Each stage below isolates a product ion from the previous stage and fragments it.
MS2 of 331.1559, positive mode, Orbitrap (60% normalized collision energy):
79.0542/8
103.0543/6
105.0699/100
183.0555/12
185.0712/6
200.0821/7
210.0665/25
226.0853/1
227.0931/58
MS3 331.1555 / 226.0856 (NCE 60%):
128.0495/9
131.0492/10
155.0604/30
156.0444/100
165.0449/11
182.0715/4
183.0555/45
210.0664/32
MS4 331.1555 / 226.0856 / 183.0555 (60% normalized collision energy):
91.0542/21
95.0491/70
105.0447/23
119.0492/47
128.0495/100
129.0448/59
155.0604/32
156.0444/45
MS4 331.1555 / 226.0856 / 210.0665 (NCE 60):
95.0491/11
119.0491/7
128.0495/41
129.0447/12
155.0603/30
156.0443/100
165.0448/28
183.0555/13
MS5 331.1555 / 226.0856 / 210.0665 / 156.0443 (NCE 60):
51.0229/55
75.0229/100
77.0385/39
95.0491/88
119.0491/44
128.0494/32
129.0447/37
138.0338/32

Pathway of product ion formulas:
C20H19N4O+, minus C8H9 gives C12H10N4O+, minus CH3N2 gives C11H7N2O+
C20H19N4O+, minus C8H9 gives C12H10N4O+, minus H2N gives C12H8N3O+, minus C2H2N2 gives C10H6NO+
Adduct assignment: [M+H]+. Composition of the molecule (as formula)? C20H18N4O. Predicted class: Pyrroles / Substituted pyrroles. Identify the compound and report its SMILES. CC(Nc1ncnc2[nH]c(-c3ccc(O)cc3)cc12)c1ccccc1.
